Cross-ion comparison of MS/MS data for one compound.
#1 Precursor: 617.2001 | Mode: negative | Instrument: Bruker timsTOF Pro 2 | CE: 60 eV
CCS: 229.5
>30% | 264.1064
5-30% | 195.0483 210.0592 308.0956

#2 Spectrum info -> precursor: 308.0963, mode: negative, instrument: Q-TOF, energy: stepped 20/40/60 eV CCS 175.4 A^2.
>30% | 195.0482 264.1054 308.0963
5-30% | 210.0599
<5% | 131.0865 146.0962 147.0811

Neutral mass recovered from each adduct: 309.1037 from 617.2001 as [2M-H]-, 309.1036 from 308.0963 as [M-H]-.
formula: C15H19NO4S
fragments: from the [2M-H]- precursor, 308.0956 C15H18NO4S-, 264.1064 C14H18NO2S-, 210.0592 C10H12NO2S-, 195.0483 C10H11O2S-
smiles: O=C(O)C1CCN(S(=O)(=O)c2ccc3c(c2)CCCC3)C1
